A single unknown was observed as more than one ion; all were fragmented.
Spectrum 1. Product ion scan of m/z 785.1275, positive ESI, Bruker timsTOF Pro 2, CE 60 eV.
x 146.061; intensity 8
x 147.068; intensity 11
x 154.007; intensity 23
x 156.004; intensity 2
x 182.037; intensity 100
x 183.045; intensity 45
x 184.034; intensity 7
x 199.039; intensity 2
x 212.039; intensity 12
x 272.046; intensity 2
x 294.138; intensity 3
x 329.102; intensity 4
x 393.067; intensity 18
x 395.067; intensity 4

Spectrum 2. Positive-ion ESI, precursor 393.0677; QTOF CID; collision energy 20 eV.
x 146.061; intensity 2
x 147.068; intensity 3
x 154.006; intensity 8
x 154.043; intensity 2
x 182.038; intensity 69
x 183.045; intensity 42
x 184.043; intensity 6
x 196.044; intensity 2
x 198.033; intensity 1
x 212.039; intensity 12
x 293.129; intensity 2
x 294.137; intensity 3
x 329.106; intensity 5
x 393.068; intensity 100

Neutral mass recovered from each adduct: 392.0601 from 785.1275 as [2M+H]+; 392.0604 from 393.0677 as [M+H]+.
Give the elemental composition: C18H17ClN2O4S. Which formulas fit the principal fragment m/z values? from the [M+H]+ precursor, 212.039 C9H10NO3S+, 184.043 C8H10NO2S+, 182.038 C9H9ClNO+, 154.006 C7H5ClNO+. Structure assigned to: 7-[(8-chloro-2-methyl-3,4-dihydro-2H-1,4-benzoxazin-4-yl)sulfonyl]-1,2,3,4-tetrahydroisoquinolin-1-one. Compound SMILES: CC1CN(S(=O)(=O)c2ccc3c(c2)C(=O)NCC3)c2cccc(Cl)c2O1.
